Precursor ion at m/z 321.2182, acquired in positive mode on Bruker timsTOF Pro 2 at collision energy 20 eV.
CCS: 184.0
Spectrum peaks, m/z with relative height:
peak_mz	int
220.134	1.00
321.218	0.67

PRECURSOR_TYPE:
[M+H]+
Neutral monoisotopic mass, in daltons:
320.2100
What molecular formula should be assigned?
C18H28N2O3
Which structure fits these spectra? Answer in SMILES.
COc1cc2c(cc1OC)CCN(CCC(=O)NC(C)C)CC2
